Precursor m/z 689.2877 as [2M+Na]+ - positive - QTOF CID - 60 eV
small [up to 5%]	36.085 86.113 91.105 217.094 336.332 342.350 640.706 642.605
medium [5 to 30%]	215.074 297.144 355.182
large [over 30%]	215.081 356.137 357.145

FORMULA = C17H20FN3O3
SMILES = Cc1nc(C(C)(C)C)[nH]c(=O)c1C(=O)NCc1ccc(O)c(F)c1
